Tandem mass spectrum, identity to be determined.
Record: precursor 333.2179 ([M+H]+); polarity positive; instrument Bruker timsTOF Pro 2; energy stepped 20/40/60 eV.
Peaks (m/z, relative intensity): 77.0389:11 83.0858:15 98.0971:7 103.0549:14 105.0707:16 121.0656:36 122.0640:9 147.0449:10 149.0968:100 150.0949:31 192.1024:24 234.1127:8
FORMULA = C19H28N2O3
SMILES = CCOc1ccccc1C(CC(=O)NC1CCCCC1)NC(C)=O
